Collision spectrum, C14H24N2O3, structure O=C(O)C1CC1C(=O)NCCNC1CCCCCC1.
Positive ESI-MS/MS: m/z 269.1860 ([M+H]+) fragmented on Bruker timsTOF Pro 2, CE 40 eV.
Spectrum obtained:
m/z = 71.0134; 82.0659; 85.0292; 94.0293; 95.0133; 97.1017; 110.0605; 112.0399; 112.0763; 113.0237; 114.0554; 138.0553; 156.0659
abundance = 6; 2; 15; 5; 27; 2; 65; 10; 6; 17; 4; 24; 100
